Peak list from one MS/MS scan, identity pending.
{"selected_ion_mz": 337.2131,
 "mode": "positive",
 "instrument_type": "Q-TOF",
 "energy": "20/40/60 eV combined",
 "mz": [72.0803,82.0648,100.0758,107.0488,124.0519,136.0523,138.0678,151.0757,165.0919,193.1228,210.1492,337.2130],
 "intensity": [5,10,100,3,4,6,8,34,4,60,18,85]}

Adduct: [M+H]+
Neutral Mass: 336.2049
Formula: C18H28N2O4
Groups: amide; methoxy; secondary amine; benzene ring; morpholine
Smiles: COc1ccc(C(C)(C)CNC(=O)C2NCCOC2C)cc1OC
